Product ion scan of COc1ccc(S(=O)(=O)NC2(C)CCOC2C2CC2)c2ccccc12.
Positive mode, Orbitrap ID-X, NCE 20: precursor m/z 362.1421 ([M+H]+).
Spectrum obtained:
strong (>30%): 125.096 [C8H13O+]
medium (5-30%): 81.069 [C6H9+] 124.112 [C8H14N+] 173.060 221.027 [C11H9O3S+]
weak (<5%): 69.033 [C4H5O+] 83.049 [C5H7O+] 107.085 [C8H11+] 157.065 [C11H9O+] 175.075
